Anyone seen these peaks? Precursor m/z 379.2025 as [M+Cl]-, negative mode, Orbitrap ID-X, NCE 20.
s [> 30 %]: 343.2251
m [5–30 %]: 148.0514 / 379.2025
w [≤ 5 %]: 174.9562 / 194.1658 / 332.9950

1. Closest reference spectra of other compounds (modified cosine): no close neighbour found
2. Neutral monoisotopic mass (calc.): 344.2325
3. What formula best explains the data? C18H28N6O
4. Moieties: urea; pyrazole; pyrimidine
5. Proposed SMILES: Cc1nccc(CNC(=O)Nc2cc(C(C)(C)C)nn2C(C)(C)C)n1
